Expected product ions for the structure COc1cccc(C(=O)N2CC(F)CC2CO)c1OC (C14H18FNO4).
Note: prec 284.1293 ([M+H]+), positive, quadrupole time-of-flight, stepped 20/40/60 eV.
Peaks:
strong (>30%): 122.036 [C7H6O2+] 165.055 [C9H9O3+]
medium (5-30%): 77.039 [C6H5+] 102.072 [C5H9FN+] 121.029 [C7H5O2+] 150.032 [C8H6O3+]
weak (<5%): 92.026 [C6H4O+] 94.042 [C6H6O+]
